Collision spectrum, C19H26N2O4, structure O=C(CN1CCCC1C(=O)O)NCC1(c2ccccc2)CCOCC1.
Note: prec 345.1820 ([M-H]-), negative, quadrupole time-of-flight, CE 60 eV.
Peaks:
m/z=103.0561; relInt=2; ann=C8H7-,
m/z=112.0406; relInt=4; ann=C5H6NO2-,
m/z=114.0554; relInt=100; ann=C5H8NO2-,
m/z=125.0716; relInt=8; ann=C6H9N2O-,
m/z=126.0553; relInt=67; ann=C6H8NO2-,
m/z=141.0709; relInt=5; ann=C11H9-,
m/z=159.0811; relInt=10; ann=C11H11O-,
m/z=161.0978; relInt=10; ann=C11H13O-
Ion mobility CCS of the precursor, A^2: 195.9
